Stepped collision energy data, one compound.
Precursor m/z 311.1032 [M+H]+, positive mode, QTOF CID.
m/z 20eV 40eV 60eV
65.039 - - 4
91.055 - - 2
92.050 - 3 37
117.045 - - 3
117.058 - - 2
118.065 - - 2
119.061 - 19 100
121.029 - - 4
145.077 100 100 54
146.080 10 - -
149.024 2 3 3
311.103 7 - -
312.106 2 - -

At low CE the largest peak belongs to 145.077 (C9H9N2+); by high CE, 119.061 (C7H7N2+) is largest.
Major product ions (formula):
145.077 C9H9N2+, 119.061 C7H7N2+
Candidate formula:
C17H14N2O4
Structure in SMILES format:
c12ccc(C(=O)OCc3cn4cc(C)ccc4n3)cc1OCO2
Compound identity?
{6-methylimidazo[1,2-a]pyridin-2-yl}methyl 1,3-dioxaindane-5-carboxylate
